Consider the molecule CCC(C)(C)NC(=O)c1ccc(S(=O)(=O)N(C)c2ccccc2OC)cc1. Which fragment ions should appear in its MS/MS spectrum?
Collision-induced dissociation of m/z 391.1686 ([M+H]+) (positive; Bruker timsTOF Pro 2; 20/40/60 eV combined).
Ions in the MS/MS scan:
m/z 94.065=9 = C6H8N+, 95.049=3 = C6H7O+, 121.053=2 = C7H7NO+, 122.060=49 = C7H8NO+, 137.084=100 = C8H11NO+, 391.168=2 = C20H27N2O4S+
Collision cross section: 199.4
